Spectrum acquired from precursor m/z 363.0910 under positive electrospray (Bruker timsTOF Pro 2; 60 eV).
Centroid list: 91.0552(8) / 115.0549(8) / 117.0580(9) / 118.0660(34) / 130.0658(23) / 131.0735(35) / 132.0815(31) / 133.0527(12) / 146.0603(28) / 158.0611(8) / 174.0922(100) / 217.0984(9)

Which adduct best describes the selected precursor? [M+H]+. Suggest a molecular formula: C18H16ClFN2O3. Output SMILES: NC(=O)c1cccc2c1CCCN2C(=O)COc1ccc(F)cc1Cl. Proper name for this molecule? 1-[2-(2-chloro-4-fluorophenoxy)acetyl]-1,2,3,4-tetrahydroquinoline-5-carboxamide.
